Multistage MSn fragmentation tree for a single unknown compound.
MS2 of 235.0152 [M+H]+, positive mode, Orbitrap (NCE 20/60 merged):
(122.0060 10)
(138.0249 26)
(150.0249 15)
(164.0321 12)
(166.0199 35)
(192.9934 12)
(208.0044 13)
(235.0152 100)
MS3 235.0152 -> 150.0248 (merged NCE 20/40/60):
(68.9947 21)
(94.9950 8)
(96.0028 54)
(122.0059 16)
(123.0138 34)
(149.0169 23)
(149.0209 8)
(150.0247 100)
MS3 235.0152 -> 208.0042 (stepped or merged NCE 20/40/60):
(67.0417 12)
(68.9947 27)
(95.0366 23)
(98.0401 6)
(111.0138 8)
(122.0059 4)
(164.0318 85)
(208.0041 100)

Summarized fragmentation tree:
C8H6F3N2OS+ -(CF3O)-> C7H6N2S+
C8H6F3N2OS+ -(CHN)-> C7H5F3NOS+
formula: C8H5F3N2OS
class: Organoheterocyclic compounds > Benzothiazoles
smiles: Nc1nc2ccc(OC(F)(F)F)cc2s1
name: riluzole
